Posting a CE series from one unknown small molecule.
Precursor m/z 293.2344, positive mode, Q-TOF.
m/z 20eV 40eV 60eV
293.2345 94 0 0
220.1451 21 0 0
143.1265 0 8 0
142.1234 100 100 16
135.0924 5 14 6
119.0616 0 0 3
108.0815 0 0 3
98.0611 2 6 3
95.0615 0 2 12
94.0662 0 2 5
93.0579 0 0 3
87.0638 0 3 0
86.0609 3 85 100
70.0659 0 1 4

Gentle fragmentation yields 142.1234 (C8H16NO+) as the main ion, while stronger fragmentation makes 86.0609 (C4H8NO+) the main ion.
1. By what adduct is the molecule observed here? [M+H]+
2. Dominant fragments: 220.1451 C12H18N3O+, 142.1234 C8H16NO+, 135.0924 C8H11N2+, 95.0615 C5H7N2+, 86.0609 C4H8NO+
3. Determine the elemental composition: C16H28N4O
4. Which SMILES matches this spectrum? CC(C)CNC(=O)CCCN1CCC(c2cnn(C)c2)C1
5. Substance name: 4-[3-(1-methyl-1H-pyrazol-4-yl)pyrrolidin-1-yl]-N-(2-methylpropyl)butanamide
